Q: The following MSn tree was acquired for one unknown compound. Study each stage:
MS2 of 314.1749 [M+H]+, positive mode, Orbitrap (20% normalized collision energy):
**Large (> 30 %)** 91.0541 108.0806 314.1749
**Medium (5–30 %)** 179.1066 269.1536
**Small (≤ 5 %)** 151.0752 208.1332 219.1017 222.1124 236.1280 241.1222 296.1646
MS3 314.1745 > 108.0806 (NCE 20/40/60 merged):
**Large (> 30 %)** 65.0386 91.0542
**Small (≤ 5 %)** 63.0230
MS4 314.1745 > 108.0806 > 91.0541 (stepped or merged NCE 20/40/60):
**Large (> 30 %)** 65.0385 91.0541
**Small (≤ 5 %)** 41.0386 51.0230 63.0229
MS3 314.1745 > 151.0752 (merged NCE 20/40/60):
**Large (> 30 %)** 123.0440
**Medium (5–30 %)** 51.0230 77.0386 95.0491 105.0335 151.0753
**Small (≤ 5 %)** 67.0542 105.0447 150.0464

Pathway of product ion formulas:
C19H24NO3+ -(C12H14O3)-> C7H10N+ -(H3N)-> C7H7+
C19H24NO3+ -(C10H13NO)-> C9H11O2+
State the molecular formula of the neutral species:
C19H23NO3
Assigned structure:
CCOc1ccc(CC(=O)NCc2ccccc2)cc1OCC
